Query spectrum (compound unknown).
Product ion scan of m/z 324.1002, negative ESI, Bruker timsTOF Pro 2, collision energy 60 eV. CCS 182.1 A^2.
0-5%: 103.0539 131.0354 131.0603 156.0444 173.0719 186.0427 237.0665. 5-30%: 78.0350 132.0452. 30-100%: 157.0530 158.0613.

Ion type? [M-H]-
Which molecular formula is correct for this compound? C17H15N3O4
Propose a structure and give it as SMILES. CC(NC(=O)c1ccc(C(=O)O)nc1)c1ccc2c(c1)CC(=O)N2
